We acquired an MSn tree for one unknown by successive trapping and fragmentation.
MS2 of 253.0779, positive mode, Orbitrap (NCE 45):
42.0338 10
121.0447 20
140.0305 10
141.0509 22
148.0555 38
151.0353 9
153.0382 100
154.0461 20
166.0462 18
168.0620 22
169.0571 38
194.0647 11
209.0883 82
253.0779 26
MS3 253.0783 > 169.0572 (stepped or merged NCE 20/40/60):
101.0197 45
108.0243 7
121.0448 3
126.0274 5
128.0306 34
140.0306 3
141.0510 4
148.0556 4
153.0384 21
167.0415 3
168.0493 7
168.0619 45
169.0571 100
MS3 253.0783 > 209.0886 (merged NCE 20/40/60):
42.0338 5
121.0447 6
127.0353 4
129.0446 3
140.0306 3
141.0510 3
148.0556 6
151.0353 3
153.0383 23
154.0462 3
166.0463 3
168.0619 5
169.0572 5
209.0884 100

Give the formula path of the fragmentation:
C12H11F2N2O2+ -(CO2)-> C11H11F2N2+
- Adduct: [M+H]+
- Based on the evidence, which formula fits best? C12H10F2N2O2
- What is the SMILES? n1c(C)c(C(=O)O)c(C)n1-c1ccc(F)cc1F
